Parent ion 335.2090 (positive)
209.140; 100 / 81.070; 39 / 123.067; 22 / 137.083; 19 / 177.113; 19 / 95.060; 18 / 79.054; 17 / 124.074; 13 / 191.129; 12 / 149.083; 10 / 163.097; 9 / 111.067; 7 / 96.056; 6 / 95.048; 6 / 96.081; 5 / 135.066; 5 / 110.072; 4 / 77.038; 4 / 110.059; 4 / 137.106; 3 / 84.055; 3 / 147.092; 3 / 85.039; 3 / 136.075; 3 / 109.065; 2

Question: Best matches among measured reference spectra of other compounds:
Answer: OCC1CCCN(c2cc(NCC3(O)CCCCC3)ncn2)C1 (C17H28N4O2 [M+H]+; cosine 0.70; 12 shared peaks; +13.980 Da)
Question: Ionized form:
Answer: [M+H]+
Question: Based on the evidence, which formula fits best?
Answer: C17H26N4O3
Question: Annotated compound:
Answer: 4-({6-[3-(hydroxymethyl)piperidin-1-yl]pyrimidin-4-yl}amino)cyclohexane-1-carboxylic acid
Question: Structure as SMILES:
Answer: O=C(O)C1CCC(Nc2cc(N3CCCC(CO)C3)ncn2)CC1
Question: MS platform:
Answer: Bruker timsTOF Pro 2
Question: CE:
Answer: 60 eV
Question: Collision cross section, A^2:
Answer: 183.9
